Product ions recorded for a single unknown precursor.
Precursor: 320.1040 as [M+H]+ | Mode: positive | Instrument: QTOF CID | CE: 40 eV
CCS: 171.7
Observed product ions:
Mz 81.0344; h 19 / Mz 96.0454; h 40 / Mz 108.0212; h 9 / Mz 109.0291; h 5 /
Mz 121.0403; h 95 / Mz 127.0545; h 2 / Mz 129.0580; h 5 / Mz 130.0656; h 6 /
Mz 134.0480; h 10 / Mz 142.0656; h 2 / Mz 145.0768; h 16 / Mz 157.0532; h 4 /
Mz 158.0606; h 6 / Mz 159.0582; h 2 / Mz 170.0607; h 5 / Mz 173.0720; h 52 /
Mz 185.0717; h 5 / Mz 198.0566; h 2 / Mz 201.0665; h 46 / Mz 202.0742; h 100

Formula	C18H13N3O3
Smiles	N#Cc1cccc(OCc2ccoc2C(=O)Nc2ccncc2)c1
Name	3-[(3-cyanophenoxy)methyl]-N-(pyridin-4-yl)furan-2-carboxamide
